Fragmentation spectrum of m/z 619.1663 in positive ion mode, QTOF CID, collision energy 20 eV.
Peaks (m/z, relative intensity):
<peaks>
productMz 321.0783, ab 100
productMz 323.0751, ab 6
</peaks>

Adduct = [2M+Na]+
Formula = C15H14N4OS
